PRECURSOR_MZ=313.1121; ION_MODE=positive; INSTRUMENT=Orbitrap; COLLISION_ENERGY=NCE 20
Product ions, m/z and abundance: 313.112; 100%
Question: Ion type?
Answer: [M+H]+
Question: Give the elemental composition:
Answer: C16H16N4OS
Question: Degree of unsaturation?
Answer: 11
